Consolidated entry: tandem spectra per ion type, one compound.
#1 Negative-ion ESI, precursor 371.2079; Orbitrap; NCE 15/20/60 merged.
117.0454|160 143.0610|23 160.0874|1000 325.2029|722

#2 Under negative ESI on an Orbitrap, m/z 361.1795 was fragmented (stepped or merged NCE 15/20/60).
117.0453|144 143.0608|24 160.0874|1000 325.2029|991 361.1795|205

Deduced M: 326.2097 from 371.2079 as [M+HCOO]-, 326.2101 from 361.1795 as [M+Cl]-.
1. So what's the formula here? C19H26N4O
2. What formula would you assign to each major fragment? from the [M+HCOO]- precursor, 325.2029 C19H25N4O-; 160.0874 C9H10N3-; 117.0454 C7H5N2-
3. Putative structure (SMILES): CC(NC(=O)NC1CCC2CCCC2C1)c1nc2ccccc2[nH]1
